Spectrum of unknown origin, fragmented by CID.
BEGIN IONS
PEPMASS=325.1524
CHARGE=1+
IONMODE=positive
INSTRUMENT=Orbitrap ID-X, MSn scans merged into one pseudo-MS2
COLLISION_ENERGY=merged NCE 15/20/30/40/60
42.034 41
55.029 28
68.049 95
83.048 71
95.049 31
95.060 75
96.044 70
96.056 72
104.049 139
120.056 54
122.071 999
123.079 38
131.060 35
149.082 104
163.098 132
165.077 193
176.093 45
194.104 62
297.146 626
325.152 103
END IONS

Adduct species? [M+H]+
Formula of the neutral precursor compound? C15H16N8O
Write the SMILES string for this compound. O=C(Cn1nnc(-c2ccccc2)n1)NC1CCc2ncnn2C1
